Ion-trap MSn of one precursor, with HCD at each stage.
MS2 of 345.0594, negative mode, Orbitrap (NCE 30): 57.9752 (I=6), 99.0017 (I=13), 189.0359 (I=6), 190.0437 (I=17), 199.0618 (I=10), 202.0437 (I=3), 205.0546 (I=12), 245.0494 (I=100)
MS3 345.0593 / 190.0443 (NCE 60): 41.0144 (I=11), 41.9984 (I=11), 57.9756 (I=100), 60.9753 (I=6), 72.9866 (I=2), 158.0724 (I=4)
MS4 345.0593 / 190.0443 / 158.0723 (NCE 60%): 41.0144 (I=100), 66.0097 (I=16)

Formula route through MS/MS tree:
C14H13N6OS2-, minus C5H5N3OS gives C9H8N3S-, minus S gives C9H8N3-
- Which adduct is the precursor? [M-H]-
- What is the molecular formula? C14H14N6OS2
- Give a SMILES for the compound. Cc1ccc(-c2nnc(SCC(=O)Nc3nccs3)n2N)cc1
